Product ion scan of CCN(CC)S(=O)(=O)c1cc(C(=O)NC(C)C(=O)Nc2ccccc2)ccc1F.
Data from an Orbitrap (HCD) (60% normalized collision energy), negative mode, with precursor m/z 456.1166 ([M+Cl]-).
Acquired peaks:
m/z 92.050 / 100; 136.044 / 28; 191.039 / 24; 41.998 / 19; 64.970 / 17; 189.067 / 12; 147.049 / 11; 161.072 / 9; 211.983 / 9; 63.962 / 8; 110.017 / 8; 157.984 / 7; 148.020 / 7; 138.036 / 6; 163.044 / 6; 146.061 / 5; 164.052 / 4; 228.070 / 4; 192.047 / 4; 284.064 / 3
